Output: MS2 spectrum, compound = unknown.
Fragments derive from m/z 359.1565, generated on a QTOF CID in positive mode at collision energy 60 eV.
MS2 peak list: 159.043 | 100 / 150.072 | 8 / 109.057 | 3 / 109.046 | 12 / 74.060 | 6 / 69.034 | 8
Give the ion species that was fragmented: [M+H]+. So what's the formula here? C17H21F3N2O3. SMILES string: CC(O)C(NC(=O)C1CC1)C(=O)N(C)Cc1ccccc1C(F)(F)F. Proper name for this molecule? 2-(cyclopropylformamido)-3-hydroxy-N-methyl-N-{[2-(trifluoromethyl)phenyl]methyl}butanamide.
